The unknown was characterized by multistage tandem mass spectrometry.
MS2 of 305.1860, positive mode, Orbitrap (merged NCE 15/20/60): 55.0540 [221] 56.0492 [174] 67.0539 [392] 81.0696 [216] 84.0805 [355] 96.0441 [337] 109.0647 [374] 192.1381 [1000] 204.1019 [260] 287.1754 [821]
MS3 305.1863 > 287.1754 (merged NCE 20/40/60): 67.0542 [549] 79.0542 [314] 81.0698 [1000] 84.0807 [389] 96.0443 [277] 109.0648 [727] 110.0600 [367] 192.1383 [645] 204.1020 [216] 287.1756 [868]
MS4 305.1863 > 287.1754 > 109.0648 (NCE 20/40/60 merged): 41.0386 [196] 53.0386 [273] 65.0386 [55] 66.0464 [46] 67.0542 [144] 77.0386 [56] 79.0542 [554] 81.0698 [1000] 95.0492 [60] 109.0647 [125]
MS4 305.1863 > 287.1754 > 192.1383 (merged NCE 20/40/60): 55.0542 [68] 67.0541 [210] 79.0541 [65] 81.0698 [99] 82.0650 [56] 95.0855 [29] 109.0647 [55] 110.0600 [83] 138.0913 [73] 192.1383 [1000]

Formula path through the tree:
C17H25N2O3+ -(H2O)-> C17H23N2O2+ -(C10H14N2O)-> C7H9O+
C17H25N2O3+ -(H2O)-> C17H23N2O2+ -(C5H5NO)-> C12H18NO+
{"adduct": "[M+H]+", "formula": "C17H24N2O3", "name": "3-cyclopropyl-3-hydroxy-1-[4-(pyridin-2-yloxy)piperidin-1-yl]butan-1-one", "smiles": "CC(O)(CC(=O)N1CCC(Oc2ccccn2)CC1)C1CC1"}
